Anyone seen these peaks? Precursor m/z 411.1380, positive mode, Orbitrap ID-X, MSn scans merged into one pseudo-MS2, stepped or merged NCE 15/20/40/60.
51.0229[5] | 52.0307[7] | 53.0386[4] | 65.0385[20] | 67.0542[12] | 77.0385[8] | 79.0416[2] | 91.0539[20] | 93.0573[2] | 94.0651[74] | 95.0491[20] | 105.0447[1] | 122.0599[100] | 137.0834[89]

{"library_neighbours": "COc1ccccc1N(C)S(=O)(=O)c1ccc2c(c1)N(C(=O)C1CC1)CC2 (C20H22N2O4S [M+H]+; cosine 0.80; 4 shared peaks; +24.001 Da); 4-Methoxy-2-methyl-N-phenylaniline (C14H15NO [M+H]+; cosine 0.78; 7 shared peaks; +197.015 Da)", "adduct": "[M+H]+", "candidate_formulas": "C22H22N2O4S (+1.7 ppm), C12H23N6O8P (-1.9 ppm), C25H18F4O (+3.3 ppm); 97 CHNOPSFCl formulas within 5 ppm", "formula": "C22H22N2O4S", "precursor_ion": "C22H23N2O4S+", "fragments": "137.0834 C8H11NO+, 122.0599 C7H8NO+, 95.0491 C6H7O+, 94.0651 C6H8N+, 91.0539 C7H7+, 77.0385 C6H5+, 67.0542 C5H7+, 65.0385 C5H5+", "diagnostic_ions": "91.0539 = benzyl/tropylium, 77.0385 = phenyl", "groups": "amide; methoxy; aniline nitrogen; sulfonamide; benzene ring", "smiles": "COc1ccccc1N(C)S(=O)(=O)c1ccc(C(=O)NCc2ccccc2)cc1"}
